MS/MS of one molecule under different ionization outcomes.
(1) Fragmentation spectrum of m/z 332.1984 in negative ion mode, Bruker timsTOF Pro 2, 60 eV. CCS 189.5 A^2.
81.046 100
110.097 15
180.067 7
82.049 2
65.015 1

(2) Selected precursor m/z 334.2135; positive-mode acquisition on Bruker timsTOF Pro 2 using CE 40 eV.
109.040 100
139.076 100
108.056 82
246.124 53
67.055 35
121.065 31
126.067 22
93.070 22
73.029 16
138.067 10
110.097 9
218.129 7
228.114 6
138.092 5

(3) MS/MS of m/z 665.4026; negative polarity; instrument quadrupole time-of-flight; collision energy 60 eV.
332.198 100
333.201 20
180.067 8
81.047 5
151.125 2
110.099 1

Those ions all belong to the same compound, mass 333.2057 from 332.1984 as [M-H]-; 333.2062 from 334.2135 as [M+H]+; 333.2049 from 665.4026 as [2M-H]-.
Formula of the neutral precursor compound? C18H27N3O3. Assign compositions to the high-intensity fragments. from the [M-H]- precursor, 180.067 C9H10NO3-; 110.097 C7H12N-; 81.046 C4H5N2-. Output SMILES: CCC(CC)n1nc(C)cc1C(=O)NC1CC2CCC1(C(=O)O)C2.
